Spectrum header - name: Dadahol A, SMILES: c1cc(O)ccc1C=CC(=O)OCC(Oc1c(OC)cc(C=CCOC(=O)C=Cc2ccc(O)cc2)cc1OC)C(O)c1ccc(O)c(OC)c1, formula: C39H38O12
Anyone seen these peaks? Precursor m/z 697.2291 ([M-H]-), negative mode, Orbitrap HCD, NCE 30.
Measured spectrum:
Peak,mass/charge,Abundance (%)
1,193.0500,2
2,163.0401,100
3,162.0322,5
4,145.0295,41
5,119.0501,20
